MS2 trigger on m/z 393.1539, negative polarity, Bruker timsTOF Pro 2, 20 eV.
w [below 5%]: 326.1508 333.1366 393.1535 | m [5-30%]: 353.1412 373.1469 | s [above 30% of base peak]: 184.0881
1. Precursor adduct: [M-H]-
2. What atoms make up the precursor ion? C19H20F3N4O2-
3. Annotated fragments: 373.1469 C19H19F2N4O2-; 353.1412 C19H18FN4O2-; 184.0881 C11H10N3-
4. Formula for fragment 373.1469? C19H19F2N4O2-
5. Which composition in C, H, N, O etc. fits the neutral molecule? C19H21F3N4O2
6. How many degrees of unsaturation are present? 10
7. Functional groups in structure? urea; benzene ring; pyrimidine; trifluoromethyl
8. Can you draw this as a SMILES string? Cc1ccnc(-c2ccc(NC(=O)NC(CC3CCCO3)C(F)(F)F)cc2)n1
9. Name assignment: 1-[4-(4-methylpyrimidin-2-yl)phenyl]-3-[1,1,1-trifluoro-3-(oxolan-2-yl)propan-2-yl]urea
